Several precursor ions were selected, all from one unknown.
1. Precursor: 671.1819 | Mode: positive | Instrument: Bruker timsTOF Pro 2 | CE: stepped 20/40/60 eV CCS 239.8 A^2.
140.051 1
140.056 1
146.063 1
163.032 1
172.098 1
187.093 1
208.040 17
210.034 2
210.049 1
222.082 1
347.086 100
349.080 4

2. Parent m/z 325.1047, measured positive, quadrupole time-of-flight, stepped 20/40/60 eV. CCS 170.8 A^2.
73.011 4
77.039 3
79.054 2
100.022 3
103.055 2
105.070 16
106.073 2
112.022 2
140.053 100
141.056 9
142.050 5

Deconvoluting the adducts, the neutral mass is 324.0963 from 671.1819 as [2M+Na]+, 324.0974 from 325.1047 as [M+H]+.
- Top-ranked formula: C15H20N2O2S2
- Determine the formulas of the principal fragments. from the [2M+Na]+ precursor, 347.086 C15H20N2NaO2S2+, 208.040 C8H11NNaO2S+
- Known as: N-[2-(4-methyl-1,3-thiazol-2-yl)propan-2-yl]-1-(3-methylphenyl)methanesulfonamide
- Output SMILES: Cc1cccc(CS(=O)(=O)NC(C)(C)c2nc(C)cs2)c1
